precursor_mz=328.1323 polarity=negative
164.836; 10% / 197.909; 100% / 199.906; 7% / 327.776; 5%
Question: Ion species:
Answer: [M+Cl]-
Question: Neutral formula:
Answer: C16H23NO4
Question: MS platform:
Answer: Orbitrap ID-X
Question: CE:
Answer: 20% (normalized)
